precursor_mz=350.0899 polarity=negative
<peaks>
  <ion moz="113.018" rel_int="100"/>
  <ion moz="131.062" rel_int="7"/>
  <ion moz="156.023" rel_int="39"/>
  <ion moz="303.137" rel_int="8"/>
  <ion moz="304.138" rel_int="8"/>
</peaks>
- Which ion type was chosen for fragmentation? [M-H]-
- Elemental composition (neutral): C15H15F2N5OS
- Which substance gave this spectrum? 1-{2-[1-(difluoromethyl)-1H-1,3-benzodiazol-2-yl]ethyl}-3-(4-methyl-1,3-thiazol-2-yl)urea
- Top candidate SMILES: Cc1csc(NC(=O)NCCc2nc3ccccc3n2C(F)F)n1
- MS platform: Bruker timsTOF Pro 2
- Energy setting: stepped 20/40/60 eV
- CCS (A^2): 192.6
